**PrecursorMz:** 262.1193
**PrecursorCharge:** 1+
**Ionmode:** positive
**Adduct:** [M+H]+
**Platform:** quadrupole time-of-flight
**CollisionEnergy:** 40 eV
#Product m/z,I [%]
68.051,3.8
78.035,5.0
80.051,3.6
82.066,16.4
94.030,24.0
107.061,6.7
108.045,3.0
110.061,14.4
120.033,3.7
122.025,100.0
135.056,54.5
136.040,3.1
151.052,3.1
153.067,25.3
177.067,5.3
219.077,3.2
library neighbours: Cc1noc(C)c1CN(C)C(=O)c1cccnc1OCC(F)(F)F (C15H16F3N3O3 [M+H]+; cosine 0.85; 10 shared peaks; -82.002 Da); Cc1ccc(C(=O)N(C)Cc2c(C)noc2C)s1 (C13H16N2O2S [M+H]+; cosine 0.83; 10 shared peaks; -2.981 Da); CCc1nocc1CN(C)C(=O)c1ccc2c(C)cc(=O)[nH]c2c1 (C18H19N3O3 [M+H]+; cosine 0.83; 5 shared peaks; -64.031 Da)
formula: C13H15N3O3
fragments: 153.067 C7H9N2O2+, 135.056 C7H7N2O+, 122.025 C6H4NO2+, 110.061 C6H8NO+, 107.061 C6H7N2+, 94.030 C5H4NO+, 82.066 C5H8N+, 78.035 C5H4N+
smiles: Cc1noc(C)c1CN(C)C(=O)c1ccc(O)nc1
